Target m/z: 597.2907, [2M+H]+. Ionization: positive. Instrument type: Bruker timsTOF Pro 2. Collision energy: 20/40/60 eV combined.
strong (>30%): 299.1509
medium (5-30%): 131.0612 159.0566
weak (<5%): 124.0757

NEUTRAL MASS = 298.1430
FORMULA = C16H18N4O2
FRAGMENTS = 299.1509 C16H19N4O2+, 159.0566 C9H7N2O+, 131.0612 C8H7N2+
GROUPS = amide; pyridine
SMILES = Cc1noc(C)c1CCNC(=O)Cc1c[nH]c2ncccc12
